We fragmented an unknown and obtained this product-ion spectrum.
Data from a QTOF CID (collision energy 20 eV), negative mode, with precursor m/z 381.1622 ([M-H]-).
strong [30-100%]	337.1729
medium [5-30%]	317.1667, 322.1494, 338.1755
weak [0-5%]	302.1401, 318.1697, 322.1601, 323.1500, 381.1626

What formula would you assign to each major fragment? 337.1729 C21H22FN2O-. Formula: C22H23FN2O3. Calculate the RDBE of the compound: 12. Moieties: carboxylic acid, methoxy, tertiary amine, benzene ring, indole, piperidine, aryl fluoride. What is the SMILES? COc1ccc2[nH]cc(C3CCN(C(C(=O)O)c4ccc(F)cc4)CC3)c2c1.
